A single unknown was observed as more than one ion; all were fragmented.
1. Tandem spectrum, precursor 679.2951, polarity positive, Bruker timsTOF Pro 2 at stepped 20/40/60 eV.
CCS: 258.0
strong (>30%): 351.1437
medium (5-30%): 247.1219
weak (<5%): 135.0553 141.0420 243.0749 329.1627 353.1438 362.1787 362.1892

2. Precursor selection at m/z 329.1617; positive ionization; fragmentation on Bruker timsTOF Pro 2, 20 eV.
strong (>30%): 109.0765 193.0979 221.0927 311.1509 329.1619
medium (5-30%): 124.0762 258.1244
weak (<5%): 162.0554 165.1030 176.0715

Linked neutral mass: 328.1529 from 679.2951 as [2M+Na]+, 328.1544 from 329.1617 as [M+H]+
What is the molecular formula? C17H20N4O3. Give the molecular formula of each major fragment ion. from the [2M+Na]+ precursor, 351.1437 C17H20N4NaO3+. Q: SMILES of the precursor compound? Cc1cccc(NC(=O)CN(C)C(=O)c2noc3c2CCCC3)n1.
